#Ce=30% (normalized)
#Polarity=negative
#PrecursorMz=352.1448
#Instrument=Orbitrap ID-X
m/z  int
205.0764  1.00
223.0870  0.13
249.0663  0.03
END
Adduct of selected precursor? [M-H]-. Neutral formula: C23H19N3O. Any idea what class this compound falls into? Organoheterocyclic compounds > Quinolines and derivatives > Quinoline carboxamides. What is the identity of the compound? N-(2-phenylethyl)-2-(pyridin-3-yl)quinoline-4-carboxamide. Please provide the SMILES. O=C(NCCc1ccccc1)c1cc(-c2cccnc2)nc2ccccc12.
